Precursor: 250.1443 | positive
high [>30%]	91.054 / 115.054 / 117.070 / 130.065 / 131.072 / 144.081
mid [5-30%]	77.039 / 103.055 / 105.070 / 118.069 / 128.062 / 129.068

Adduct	[M+H]+
Candidate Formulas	C7H19N7OS (-0.6 ppm), C14H19NO3 (+2.1 ppm), C11H20FNO4 (-2.5 ppm); 8 CHNOPSFCl formulas within 10 ppm
Formula	C14H19NO3
Precursor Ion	C14H20NO3+
Smiles	Cc1ccccc1C1CN(C(C)C(=O)O)CCO1
Instrument	Bruker timsTOF Pro 2
Collision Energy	60 eV
Ccs	157.3
